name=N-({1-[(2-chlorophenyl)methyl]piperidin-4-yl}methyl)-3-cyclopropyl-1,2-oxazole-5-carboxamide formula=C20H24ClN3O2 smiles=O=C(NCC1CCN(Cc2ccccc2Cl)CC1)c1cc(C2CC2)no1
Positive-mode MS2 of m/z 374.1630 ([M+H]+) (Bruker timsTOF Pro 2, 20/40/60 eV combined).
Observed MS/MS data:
**above 30% of base peak** 125.0158 374.1639
**5-30%** 222.1050 89.0394
**below 5%** 99.0004 96.0815
